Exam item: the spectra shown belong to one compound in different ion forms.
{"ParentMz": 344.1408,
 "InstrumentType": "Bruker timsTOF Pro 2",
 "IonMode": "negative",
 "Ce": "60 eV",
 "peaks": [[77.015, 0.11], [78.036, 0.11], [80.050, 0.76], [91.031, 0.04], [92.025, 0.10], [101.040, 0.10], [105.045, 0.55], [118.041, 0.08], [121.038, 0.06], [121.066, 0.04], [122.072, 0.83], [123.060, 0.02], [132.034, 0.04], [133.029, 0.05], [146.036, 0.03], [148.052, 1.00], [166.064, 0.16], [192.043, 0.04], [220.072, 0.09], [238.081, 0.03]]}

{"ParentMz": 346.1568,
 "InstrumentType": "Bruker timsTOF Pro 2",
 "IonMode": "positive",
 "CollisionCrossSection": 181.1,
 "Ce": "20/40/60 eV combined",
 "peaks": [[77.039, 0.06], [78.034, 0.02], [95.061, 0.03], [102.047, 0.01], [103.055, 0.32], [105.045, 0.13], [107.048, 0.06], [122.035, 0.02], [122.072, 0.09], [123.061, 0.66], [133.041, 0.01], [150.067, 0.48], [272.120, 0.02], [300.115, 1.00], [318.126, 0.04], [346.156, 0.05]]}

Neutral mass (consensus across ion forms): 345.1481 from 344.1408 as [M-H]-, 345.1495 from 346.1568 as [M+H]+
{"formula": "C18H20FN3O3", "fragments": "from the [M-H]- precursor, 220.072 C10H10N3O3-, 148.052 C7H6N3O-, 122.072 C6H8N3-, 105.045 C6H5N2-, 101.040 C8H5-", "smiles": "c1(C(=O)OCC)[nH]nc(NC(=O)C(C)c2cccc(F)c2)c1C1CC1"}
